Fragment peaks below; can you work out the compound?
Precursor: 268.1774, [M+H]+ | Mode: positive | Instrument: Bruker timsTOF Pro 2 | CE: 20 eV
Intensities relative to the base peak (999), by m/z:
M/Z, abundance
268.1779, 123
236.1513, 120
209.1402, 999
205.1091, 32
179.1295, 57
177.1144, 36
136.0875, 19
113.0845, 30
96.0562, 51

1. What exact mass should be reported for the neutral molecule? 267.1695
2. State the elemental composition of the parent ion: C12H22N5O2+
3. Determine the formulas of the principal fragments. 236.1513 C11H18N5O+, 209.1402 C10H17N4O+, 179.1295 C9H15N4+
4. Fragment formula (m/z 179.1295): C9H15N4+
5. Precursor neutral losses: CH4O (methanol) to 236.1513
6. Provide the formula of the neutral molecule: C12H21N5O2
7. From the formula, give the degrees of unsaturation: 5
8. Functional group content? amide, methoxy, tertiary amine, pyrrolidine
9. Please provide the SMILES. CNC(=O)C1(COC)CCCN1Cc1cnn(C)n1
